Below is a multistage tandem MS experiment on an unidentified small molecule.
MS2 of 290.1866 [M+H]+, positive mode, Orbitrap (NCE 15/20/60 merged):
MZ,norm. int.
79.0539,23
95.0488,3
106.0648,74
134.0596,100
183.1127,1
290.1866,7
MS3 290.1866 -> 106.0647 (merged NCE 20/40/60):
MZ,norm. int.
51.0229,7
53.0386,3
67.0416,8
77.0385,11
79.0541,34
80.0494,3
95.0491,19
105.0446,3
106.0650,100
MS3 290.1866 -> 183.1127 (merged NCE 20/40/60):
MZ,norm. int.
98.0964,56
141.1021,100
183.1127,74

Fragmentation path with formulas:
C16H24N3O2+ -(C9H16N2O2)-> C7H8N+
C16H24N3O2+ -(C7H9N)-> C9H15N2O2+
{"formula": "C16H23N3O2", "smiles": "CC(=O)N1CCC(CNC(=O)c2cc[nH]c2C2CC2)CC1"}
